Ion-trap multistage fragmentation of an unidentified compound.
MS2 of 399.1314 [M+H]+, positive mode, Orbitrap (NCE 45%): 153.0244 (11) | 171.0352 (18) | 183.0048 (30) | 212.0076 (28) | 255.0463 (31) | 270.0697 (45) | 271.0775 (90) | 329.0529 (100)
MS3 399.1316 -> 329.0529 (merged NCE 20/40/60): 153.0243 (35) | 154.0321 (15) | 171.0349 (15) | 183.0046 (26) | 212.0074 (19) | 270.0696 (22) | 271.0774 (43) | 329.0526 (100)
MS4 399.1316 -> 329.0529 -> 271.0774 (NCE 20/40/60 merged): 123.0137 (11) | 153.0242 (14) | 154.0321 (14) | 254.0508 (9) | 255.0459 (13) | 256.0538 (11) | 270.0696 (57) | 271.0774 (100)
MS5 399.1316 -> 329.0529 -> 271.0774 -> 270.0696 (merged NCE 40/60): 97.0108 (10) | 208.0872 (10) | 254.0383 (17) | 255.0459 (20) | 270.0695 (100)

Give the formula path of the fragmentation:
C20H23N4OS2+ -(C5H10)-> C15H13N4OS2+
Question: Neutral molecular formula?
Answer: C20H22N4OS2
Question: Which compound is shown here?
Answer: 2,3-dimethyl-8-(pentylsulfanyl)-5-phenylthieno[3,2-e][1,2,4]triazolo[4,3-a]pyrimidin-4(5H)-one
Question: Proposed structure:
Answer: CCCCCSc1nnc2n(-c3ccccc3)c(=O)c3c(C)c(C)sc3n12
